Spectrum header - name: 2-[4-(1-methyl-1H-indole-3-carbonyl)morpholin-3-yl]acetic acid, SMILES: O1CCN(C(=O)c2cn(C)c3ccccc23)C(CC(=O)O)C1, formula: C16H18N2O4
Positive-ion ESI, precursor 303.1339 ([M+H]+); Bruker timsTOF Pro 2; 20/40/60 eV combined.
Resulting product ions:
strong (>30%): 158.0608
medium (5-30%): 103.0546 130.0657
weak (<5%): 77.0392
Collision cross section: 166.1
